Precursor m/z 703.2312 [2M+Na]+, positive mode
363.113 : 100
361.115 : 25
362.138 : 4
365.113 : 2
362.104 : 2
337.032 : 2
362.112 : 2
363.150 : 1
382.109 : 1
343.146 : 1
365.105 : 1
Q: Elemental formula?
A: C19H17FN2O3
Q: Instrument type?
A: Bruker timsTOF Pro 2
Q: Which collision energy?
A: 20 eV
Q: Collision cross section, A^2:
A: 244.9
